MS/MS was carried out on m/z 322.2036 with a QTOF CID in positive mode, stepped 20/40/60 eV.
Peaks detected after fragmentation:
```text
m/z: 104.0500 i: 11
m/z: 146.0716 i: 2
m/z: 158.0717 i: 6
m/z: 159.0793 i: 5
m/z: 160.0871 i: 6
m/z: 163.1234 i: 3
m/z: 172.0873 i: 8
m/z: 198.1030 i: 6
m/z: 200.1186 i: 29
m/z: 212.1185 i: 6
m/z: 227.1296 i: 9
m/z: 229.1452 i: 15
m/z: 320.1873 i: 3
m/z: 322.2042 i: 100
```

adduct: [M+H]+
precursor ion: C19H24N5+
formula: C19H23N5
groups: tertiary amine; nitrile; benzene ring; piperidine
smiles: N#CC1CCC(N2CCCC(c3n[nH]c(-c4ccccc4)n3)C2)C1
